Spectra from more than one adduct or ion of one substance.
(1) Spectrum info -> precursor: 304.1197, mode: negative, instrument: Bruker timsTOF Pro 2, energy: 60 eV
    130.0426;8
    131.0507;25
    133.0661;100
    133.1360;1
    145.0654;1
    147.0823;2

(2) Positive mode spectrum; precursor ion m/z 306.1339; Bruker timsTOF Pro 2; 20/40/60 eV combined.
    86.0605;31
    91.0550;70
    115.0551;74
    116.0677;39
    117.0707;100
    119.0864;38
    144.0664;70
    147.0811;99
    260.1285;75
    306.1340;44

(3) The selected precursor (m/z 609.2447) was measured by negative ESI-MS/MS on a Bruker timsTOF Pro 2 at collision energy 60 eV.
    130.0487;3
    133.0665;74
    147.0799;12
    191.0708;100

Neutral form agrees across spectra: 305.1270 from 304.1197 as [M-H]-; 305.1266 from 306.1339 as [M+H]+; 305.1260 from 609.2447 as [2M-H]-.
FORMULA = C16H19NO5
FRAGMENTS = from the [M+H]+ precursor, 260.1285 C15H18NO3+, 147.0811 C10H11O+, 117.0707 C9H9+, 115.0551 C9H7+, 91.0550 C7H7+
SMILES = O=C(O)C1COCCN1C(=O)COc1ccc2c(c1)CCC2
